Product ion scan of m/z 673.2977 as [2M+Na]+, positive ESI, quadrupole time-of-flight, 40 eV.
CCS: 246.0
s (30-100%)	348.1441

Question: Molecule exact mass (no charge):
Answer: 325.1539
Question: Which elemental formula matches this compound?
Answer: C17H19N5O2
Question: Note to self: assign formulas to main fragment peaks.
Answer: 348.1441 C17H19N5NaO2+
